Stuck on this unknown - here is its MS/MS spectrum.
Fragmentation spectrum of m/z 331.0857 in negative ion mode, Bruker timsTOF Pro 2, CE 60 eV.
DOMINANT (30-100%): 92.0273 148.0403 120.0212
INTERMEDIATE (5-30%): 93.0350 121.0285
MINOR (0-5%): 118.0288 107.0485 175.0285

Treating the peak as [M-H]- leaves a neutral of 331.0857 + 1.0073 = 332.0930 Da.
Mass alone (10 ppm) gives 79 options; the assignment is C17H17ClN2O3, error +0.6 ppm, RDBE 10.
Assigned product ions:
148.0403 C8H6NO2-, loss of C9H10ClNO
121.0285 C7H5O2-, loss of C10H11ClN2O
118.0288 C7H4NO-, loss of C10H12ClNO2
93.0350 C6H5O-, loss of C11H11ClN2O2
ID: O=C(NCC(=O)NCc1cccc(Cl)c1)c1ccc(OC)cc1  FORMULA: C17H17ClN2O3
